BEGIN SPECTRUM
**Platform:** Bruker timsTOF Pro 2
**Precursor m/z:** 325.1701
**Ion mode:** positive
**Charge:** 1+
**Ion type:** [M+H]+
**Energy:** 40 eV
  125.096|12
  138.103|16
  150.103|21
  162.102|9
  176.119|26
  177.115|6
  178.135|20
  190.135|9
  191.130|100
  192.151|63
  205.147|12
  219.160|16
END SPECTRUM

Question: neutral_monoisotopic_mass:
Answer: 324.1620
Question: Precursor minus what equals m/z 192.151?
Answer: C4H7NO2S
Question: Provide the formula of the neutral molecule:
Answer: C15H24N4O2S
Question: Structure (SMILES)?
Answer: CC(C)c1n[nH]c(C2CN(S(=O)(=O)C3CC3)CC2C2CC2)n1
